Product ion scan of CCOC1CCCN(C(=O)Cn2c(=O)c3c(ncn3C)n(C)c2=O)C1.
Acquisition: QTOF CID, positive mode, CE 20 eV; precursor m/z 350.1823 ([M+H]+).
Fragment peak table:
221.067 [100] / 193.073 [55] / 130.123 [29] / 350.183 [18]
CCS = 176.9
